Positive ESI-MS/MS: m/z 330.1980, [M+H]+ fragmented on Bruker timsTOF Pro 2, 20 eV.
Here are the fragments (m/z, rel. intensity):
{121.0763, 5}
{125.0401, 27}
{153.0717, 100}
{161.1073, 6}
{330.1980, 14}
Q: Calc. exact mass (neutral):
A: 329.1903
Q: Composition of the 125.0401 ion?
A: C7H6FO+
Q: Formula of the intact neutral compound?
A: C19H24FN3O
Q: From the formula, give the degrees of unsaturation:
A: 9
Q: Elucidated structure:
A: CCOc1ccc(CNC2CCN(c3ccccn3)CC2)cc1F
